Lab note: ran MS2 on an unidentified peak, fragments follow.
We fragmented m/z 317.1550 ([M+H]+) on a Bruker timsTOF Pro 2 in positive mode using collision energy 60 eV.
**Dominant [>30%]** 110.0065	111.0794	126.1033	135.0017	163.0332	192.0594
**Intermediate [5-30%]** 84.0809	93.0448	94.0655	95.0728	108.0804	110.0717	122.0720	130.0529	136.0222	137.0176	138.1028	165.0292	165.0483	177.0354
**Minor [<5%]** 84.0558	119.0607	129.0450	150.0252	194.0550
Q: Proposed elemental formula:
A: C15H20N6S
Q: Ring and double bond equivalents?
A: 9
Q: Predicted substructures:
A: aniline nitrogen; thiophene; pyrimidine
Q: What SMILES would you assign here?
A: CCc1nc(NCc2nnc(C(C)C)n2C)c2ccsc2n1
